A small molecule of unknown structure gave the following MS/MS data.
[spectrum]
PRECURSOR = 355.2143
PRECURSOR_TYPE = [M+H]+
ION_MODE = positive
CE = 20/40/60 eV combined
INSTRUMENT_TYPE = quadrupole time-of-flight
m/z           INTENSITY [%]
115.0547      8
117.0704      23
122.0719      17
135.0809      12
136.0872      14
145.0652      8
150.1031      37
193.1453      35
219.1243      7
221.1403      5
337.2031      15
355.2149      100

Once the [M+H]+ adduct is accounted for, M = 355.2143 - 1.0073 = 354.2070 Da.
Even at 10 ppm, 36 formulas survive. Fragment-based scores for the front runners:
C17H27FN4O3 +0.9 ppm, 100%
C20H26N4O2 +4.1 ppm, 100%
C17H30N4O2S -5.4 ppm, 92%
C15H27ClN8 +6.5 ppm, 92%
C13H23FN10O +8.4 ppm, 100%
Candidate C20H26N4O2 preferred (+4.1 ppm, RDBE 10); candidates such as C17H27FN4O3 achieve the same coverage only with more heteroatom kinds.
Fragment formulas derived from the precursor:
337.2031 C20H25N4O+, loss of water (H2O)
193.1453 C10H17N4+, loss of C10H10O2
150.1031 C8H12N3+, loss of C12H15NO2
136.0872 C7H10N3+, loss of C13H17NO2
135.0809 C9H11O+, loss of C11H16N4O
122.0719 C6H8N3+, loss of C14H19NO2
117.0704 C9H9+, loss of C11H18N4O2
Fragment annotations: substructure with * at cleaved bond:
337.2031 *C(C)(Cc1ccccc1)C(=O)N1CCCN(c2ccc(C)nn2)CC1
193.1453 *N1CCCN(c2ccc(C)nn2)CC1
135.0809 *C(C)(O)Cc1ccccc1
117.0704 *C(*)(C)Cc1ccccc1
Record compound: 2-hydroxy-2-methyl-1-[4-(6-methylpyridazin-3-yl)-1,4-diazepan-1-yl]-3-phenylpropan-1-one [C20H26N4O2] Cc1ccc(N2CCCN(C(=O)C(C)(O)Cc3ccccc3)CC2)nn1
